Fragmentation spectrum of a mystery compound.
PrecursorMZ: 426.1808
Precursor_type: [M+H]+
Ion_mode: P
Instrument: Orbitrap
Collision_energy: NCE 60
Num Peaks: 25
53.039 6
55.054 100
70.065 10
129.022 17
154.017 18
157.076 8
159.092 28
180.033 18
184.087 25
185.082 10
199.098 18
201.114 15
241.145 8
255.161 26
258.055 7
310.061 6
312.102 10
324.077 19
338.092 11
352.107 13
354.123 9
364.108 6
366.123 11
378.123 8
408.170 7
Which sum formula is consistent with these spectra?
C21H24ClN7O
Translate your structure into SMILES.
CC(C)(O)CNc1ncc(-c2ccnc(Nc3ccnc(Cl)c3)n2)c(CC2CC2)n1
Putative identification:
Vps34-IN-1
